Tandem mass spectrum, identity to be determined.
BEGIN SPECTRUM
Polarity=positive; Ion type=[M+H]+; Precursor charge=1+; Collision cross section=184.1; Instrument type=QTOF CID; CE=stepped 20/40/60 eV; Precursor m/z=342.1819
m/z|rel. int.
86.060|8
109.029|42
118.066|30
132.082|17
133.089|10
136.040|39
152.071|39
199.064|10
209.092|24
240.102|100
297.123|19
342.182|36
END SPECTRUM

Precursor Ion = C19H24N3O3+
Fragments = 240.102 C15H14NO2+; 152.071 C8H10NO2+; 109.029 C6H5O2+
Formula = C19H23N3O3
Rdbe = 10
Smiles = CCNC(=O)CNC(=O)c1ccoc1CN1c2ccccc2CC1C
